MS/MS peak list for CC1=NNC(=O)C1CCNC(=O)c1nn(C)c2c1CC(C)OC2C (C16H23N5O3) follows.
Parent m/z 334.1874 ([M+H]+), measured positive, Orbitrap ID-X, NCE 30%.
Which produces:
95.049:3[C6H7O+] 95.085:3 110.060:3[C6H8NO+] 125.071:100[C6H9N2O+] 167.118:3[C9H15N2O+] 179.085:8 192.113:7[C10H14N3O+] 193.097:19[C10H13N2O2+] 210.124:2[C10H16N3O2+] 211.108:75 316.177:4[C16H22N5O2+] 334.187:6[C16H24N5O3+]
